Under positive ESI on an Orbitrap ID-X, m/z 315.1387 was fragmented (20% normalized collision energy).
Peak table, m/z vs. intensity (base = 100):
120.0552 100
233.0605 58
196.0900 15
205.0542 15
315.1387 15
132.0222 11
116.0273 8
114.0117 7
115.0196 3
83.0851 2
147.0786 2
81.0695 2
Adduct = [M+H]+
Neutral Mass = 314.1314
Precursor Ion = C15H19N6S+
Fragments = 233.0605 C9H9N6S+; 196.0900 C9H14N3S+; 120.0552 C6H6N3+; 116.0273 C3H6N3S+; 114.0117 C3H4N3S+
Formula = C15H18N6S
Rdbe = 10
Smiles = S=c1[nH]nc(Cn2nnc3ccccc32)n1C1CCCCC1
